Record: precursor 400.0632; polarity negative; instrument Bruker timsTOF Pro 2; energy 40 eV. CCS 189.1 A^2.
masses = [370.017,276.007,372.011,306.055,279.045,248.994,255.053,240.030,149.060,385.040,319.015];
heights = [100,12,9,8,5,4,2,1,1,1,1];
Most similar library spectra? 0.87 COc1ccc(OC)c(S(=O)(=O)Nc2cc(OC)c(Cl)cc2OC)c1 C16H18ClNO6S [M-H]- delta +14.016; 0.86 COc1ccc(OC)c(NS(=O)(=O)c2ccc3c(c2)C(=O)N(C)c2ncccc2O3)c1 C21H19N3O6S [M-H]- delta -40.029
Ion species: [M-H]-
What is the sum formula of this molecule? C17H20ClNO6S
Report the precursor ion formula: C17H19ClNO6S-
Suggested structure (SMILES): O=S(=O)(Nc1cc(OC)c(Cl)cc1OC)c1cc(OC)c(C)cc1OC
